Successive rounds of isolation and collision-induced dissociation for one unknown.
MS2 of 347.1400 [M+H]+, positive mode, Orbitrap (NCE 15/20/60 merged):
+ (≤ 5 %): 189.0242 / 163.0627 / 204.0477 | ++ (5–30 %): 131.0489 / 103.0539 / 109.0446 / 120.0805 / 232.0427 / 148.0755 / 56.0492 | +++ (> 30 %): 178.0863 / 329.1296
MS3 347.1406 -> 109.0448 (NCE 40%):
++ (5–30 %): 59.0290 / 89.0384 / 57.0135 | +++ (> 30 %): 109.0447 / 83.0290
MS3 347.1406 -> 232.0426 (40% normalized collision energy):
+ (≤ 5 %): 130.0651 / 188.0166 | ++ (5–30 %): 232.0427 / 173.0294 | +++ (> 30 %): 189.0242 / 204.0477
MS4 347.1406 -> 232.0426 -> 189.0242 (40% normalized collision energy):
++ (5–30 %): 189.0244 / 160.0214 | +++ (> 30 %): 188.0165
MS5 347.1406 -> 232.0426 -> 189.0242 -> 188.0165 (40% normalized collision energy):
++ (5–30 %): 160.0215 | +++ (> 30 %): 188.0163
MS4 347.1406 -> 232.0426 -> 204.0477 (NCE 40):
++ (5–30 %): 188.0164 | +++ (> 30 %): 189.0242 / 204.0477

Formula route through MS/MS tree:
C18H20FN2O4+ -(C11H14N2O4)-> C7H6F+
1. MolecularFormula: C18H19FN2O4
2. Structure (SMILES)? CC(O)(CNC(=O)NCc1ccc(F)cc1)c1ccc2c(c1)OCO2
